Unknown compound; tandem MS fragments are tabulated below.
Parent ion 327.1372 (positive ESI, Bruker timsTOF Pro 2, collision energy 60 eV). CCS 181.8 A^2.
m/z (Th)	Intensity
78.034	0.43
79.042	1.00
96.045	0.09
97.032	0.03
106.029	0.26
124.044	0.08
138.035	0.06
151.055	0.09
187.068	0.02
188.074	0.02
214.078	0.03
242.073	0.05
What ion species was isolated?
[M+H]+
Give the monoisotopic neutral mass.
326.1291
Interpreted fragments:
138.035 C7H5FNO+; 106.029 C6H4NO+; 78.034 C5H4N+
Single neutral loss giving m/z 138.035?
C9H11N5
So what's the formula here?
C16H15FN6O
Number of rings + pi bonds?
12
Does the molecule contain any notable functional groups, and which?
amide, benzene ring, pyridine, aryl fluoride
What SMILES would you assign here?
CC(C)n1nnnc1-c1ccc(NC(=O)c2ccncc2)cc1F
Name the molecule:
N-{3-fluoro-4-[1-(propan-2-yl)-1H-1,2,3,4-tetrazol-5-yl]phenyl}pyridine-4-carboxamide
